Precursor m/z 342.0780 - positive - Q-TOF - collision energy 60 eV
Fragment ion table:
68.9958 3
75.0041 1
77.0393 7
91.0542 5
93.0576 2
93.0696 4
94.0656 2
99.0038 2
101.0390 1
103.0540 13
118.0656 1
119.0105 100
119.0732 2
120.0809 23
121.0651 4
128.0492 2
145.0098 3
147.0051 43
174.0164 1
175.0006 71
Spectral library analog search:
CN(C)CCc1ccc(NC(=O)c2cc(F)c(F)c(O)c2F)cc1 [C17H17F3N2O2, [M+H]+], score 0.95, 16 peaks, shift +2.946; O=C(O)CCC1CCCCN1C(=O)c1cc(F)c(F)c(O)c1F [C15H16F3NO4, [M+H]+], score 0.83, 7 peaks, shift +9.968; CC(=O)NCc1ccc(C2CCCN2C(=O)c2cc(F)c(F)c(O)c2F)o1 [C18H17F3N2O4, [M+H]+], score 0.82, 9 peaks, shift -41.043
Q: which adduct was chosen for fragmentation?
[M+H]+
What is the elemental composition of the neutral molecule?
C16H14F3NO2S
Fragment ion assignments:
175.0006 C7H2F3O2+, 147.0051 C6H2F3O+, 120.0809 C8H10N+, 119.0105 C5H2F3+, 103.0540 C8H7+
Diagnostic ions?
91.0542 = benzyl/tropylium
SMILES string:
CSCCc1ccc(NC(=O)c2cc(F)c(F)c(O)c2F)cc1
